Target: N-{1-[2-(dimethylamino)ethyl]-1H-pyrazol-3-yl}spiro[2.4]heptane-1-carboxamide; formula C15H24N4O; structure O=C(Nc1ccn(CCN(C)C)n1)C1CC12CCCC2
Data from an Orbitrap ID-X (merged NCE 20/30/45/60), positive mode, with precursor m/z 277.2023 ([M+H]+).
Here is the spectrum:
intense: 72.080	277.203
moderate: 44.049	70.065
faint: 42.034	57.057
